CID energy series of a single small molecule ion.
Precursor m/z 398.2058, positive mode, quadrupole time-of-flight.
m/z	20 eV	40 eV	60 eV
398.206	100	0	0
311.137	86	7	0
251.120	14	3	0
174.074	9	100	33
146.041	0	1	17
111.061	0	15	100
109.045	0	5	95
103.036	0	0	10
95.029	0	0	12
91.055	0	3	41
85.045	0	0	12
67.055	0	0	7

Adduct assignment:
[M+H]+
Which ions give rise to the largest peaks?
311.137 C16H18F3N2O+, 251.120 C13H16FN2O2+, 146.041 C6H6F2NO+, 95.029 C6H4F+, 91.055 C7H7+, 85.045 C5H6F+
Which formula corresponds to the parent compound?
C20H26F3N3O2
Give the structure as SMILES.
O=C(NCC(c1ccccc1F)N1CCOCC1)N1CCC2(CC1)CC2(F)F
